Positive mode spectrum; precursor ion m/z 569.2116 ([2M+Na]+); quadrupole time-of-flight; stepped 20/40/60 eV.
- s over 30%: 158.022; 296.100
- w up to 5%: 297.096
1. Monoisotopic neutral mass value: 273.1113
2. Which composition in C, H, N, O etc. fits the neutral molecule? C14H15N3O3
3. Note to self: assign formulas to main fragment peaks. 296.100 C14H15N3NaO3+, 158.022 C7H5NNaO2+
4. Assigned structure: Cc1ccc(OC)c(NC(=O)c2ccc(C)[nH]c2=O)n1
5. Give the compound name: N-(3-methoxy-6-methylpyridin-2-yl)-6-methyl-2-oxo-1,2-dihydropyridine-3-carboxamide
